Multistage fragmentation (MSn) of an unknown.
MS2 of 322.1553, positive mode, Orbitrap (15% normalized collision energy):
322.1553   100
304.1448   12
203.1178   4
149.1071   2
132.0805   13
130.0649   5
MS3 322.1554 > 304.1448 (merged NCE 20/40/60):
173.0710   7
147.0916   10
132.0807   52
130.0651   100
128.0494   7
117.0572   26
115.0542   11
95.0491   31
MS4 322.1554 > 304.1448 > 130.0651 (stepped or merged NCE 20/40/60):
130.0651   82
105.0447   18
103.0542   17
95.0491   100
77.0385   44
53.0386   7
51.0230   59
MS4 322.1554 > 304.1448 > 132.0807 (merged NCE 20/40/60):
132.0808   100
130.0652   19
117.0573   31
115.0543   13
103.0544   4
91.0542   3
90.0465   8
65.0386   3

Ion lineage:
C19H20N3O2+ -(H2O)-> C19H18N3O+ -(C10H10N2O)-> C9H8N+
C19H20N3O2+ -(H2O)-> C19H18N3O+ -(C10H8N2O)-> C9H10N+
adduct	[M+H]+
formula	C19H19N3O2
smiles	O=C(C1CC(c2ccccc2)=NO1)N1CCCC1c1cccnc1
